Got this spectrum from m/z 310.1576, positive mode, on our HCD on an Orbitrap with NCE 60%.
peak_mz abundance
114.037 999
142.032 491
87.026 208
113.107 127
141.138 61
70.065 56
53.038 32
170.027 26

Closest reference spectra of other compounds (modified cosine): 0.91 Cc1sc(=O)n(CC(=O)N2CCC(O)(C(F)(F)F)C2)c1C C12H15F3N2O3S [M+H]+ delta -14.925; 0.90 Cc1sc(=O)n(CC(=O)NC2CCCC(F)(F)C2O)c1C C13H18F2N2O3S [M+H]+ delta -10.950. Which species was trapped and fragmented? [M+H]+. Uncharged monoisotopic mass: 309.1511. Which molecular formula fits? C15H23N3O2S. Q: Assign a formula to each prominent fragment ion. 142.032 C6H8NOS+, 114.037 C5H8NS+, 113.107 C6H13N2+. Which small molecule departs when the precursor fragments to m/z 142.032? C9H16N2O. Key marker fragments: 70.065 = pyrrolinium (proline/pyrrolidine immonium). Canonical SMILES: Cc1sc(=O)n(CC(=O)N2CCC(N3CCCC3)C2)c1C.
